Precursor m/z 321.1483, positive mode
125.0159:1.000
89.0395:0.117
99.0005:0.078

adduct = [M+H]+
formula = C16H21ClN4O
precursor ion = C16H22ClN4O+
rdbe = 8
smiles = CN(C)CCN(Cc1ccc(Cl)cc1)C(=O)Cn1cccn1
name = N-[(4-chlorophenyl)methyl]-N-[2-(dimethylamino)ethyl]-2-(1H-pyrazol-1-yl)acetamide
instrument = Bruker timsTOF Pro 2
collision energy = 60 eV
ccs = 171.6
